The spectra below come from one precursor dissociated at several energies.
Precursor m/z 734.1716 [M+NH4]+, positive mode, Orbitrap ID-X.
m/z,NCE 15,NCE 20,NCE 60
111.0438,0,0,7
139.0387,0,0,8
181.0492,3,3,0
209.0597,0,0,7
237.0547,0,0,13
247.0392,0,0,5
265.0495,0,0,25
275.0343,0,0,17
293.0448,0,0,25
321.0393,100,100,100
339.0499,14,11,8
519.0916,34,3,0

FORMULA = C36H28O16
CLASS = Phenylpropanoids and polyketides > 2-arylbenzofuran flavonoids
SMILES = O=C(C=Cc1cc(O)c2oc(-c3ccc(O)c(O)c3)c(C(=O)OC(Cc3ccc(O)c(O)c3)C(=O)O)c2c1)OC(Cc1ccc(O)c(O)c1)C(=O)O
NAME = Schizotenuin A
MAIN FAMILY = Lamiaceae
